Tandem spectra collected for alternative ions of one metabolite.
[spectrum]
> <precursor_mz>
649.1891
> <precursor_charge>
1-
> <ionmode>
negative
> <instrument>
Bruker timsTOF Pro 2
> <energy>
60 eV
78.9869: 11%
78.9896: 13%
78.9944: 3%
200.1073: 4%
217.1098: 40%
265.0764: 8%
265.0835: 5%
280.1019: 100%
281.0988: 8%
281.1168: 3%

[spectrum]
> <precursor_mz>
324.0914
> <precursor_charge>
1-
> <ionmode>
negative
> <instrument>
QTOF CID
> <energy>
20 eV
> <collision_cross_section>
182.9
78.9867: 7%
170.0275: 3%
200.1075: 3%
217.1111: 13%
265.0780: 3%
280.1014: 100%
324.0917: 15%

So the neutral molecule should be 325.0982 from 649.1891 as [2M-H]-, 325.0987 from 324.0914 as [M-H]-.
Question: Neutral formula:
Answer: C15H19NO5S
Question: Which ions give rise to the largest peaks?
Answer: from the [2M-H]- precursor, 280.1019 C14H18NO3S-, 200.1073 C13H14NO-, 78.9869 CH3O2S-
Question: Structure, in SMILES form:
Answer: CC(CC(=O)Nc1cc(C(=O)O)cc(S(C)(=O)=O)c1)C1CC1
